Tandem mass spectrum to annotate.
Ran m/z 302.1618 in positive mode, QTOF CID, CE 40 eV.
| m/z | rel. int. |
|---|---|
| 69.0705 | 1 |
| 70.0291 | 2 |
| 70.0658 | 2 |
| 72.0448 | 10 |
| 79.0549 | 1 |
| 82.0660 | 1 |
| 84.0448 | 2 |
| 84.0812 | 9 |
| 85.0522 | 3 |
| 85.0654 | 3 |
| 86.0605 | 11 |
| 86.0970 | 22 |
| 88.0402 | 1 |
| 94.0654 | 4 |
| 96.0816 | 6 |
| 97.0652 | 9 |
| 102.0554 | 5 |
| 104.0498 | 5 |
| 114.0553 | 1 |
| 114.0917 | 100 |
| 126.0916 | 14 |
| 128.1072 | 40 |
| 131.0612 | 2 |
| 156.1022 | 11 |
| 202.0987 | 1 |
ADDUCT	[M+H]+
FORMULA	C15H19N5O2
SMILES	CC1(C)COCCN1C(=O)Cn1nnc(-c2ccccc2)n1
NAME	1-(3,3-dimethylmorpholin-4-yl)-2-(5-phenyl-2H-1,2,3,4-tetrazol-2-yl)ethan-1-one
